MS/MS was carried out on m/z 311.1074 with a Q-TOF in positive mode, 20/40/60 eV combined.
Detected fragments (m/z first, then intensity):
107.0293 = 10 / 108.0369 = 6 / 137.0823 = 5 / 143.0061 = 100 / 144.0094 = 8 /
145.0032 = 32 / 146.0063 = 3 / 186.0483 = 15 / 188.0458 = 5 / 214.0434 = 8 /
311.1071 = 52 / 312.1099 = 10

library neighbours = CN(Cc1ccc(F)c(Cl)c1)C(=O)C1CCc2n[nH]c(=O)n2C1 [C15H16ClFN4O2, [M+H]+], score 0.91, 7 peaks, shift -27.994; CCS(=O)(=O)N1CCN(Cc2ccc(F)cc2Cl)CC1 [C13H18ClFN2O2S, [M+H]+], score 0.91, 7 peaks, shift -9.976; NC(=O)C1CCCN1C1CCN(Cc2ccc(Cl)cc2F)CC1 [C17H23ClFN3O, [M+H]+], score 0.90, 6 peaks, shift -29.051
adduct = [M+H]+
neutral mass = 310.0997
candidate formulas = C14H16ClFN4O (+1.5 ppm), C14H15F5O2 (+2.9 ppm), C11H16F2N2O6 (+8.0 ppm), C17H12F2N4 (-9.3 ppm); 54 CHNOPSFCl formulas within 10 ppm
formula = C14H16ClFN4O
smiles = Cc1n[nH]c(C2CN(Cc3cc(F)ccc3Cl)CCO2)n1
name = 4-[(2-chloro-5-fluorophenyl)methyl]-2-(3-methyl-1H-1,2,4-triazol-5-yl)morpholine
